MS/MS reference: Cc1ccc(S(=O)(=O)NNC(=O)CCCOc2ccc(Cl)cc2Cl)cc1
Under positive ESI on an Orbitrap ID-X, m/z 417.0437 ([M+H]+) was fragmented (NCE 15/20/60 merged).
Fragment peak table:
MAJOR (>30%): 69.0332 [C4H5O+],230.9975 [C10H9Cl2O2+]. MODERATE (5-30%): 79.0209,100.0628 [C4H8N2O+],249.0079,255.0798 [C11H15N2O3S+]. MINOR (<5%): 53.0020 [C3HO+],99.0550 [C4H7N2O+],139.0210 [C7H7OS+],174.9711 [C7H5Cl2O+],188.9866 [C8H7Cl2O+],417.0453 [C17H19Cl2N2O4S+].
